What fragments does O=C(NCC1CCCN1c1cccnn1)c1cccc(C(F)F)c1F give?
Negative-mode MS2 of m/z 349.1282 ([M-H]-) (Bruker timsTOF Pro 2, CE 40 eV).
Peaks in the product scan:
- 5–30 %: 105.0147 [C7H2F-]
- > 30 %: 125.0205 [C7H3F2-], 145.0270 [C7H4F3-]
Ion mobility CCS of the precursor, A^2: 192.4
